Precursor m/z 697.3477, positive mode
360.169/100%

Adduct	[2M+Na]+
Neutral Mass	337.1790
Formula	C20H23N3O2
Fragments	360.169 C20H23N3NaO2+
Instrument	Bruker timsTOF Pro 2
Collision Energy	40 eV
Ccs	256.5
